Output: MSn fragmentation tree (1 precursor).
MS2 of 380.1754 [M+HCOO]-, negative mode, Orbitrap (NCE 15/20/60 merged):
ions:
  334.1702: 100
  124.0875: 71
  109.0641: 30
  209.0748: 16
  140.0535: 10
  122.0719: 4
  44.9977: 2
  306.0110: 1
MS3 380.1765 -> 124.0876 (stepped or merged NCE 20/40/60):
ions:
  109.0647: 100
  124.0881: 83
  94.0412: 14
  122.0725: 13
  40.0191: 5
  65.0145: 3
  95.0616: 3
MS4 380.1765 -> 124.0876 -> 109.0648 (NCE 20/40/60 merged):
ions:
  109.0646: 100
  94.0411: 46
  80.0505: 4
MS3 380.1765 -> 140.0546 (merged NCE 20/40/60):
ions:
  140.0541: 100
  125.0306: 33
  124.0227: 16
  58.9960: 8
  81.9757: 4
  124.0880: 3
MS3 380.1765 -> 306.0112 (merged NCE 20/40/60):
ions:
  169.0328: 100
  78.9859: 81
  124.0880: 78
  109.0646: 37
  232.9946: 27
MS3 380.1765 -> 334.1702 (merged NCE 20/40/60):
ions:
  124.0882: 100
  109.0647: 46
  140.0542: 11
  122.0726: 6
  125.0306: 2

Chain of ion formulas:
C17H26N5O3S- -(C11H16N2O3S)-> C6H10N3- -(CH3)-> C5H7N3-
C17H26N5O3S- -(C10H16N4O3)-> C7H10NS-
C17H26N5O3S- -(CH2O2)-> C16H24N5OS-
Question: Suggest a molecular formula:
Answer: C16H25N5OS
Question: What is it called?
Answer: 1-[1-(4-tert-butyl-1,3-thiazol-2-yl)ethyl]-3-(3-ethyl-1-methyl-1H-pyrazol-5-yl)urea
Question: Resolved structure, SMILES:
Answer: CCc1cc(NC(=O)NC(C)c2nc(C(C)(C)C)cs2)n(C)n1
